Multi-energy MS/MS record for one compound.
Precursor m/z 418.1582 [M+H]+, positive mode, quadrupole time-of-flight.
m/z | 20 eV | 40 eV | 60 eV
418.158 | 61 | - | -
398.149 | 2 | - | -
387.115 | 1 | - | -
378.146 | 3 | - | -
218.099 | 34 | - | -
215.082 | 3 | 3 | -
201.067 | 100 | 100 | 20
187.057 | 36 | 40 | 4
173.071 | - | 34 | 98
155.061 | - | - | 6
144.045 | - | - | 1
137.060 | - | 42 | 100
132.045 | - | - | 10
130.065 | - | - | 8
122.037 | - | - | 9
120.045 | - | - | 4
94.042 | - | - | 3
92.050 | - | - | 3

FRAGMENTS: 218.099 C10H14F2NO2+; 187.057 C9H9F2O2+; 173.071 C10H9N2O+; 137.060 C8H9O2+
FORMULA: C21H21F2N3O4
SMILES: COc1cc(CN(C)C(=O)CCc2nc3ccccc3c(=O)[nH]2)ccc1OC(F)F
NAME: N-{[4-(difluoromethoxy)-3-methoxyphenyl]methyl}-N-methyl-3-(4-oxo-3,4-dihydroquinazolin-2-yl)propanamide
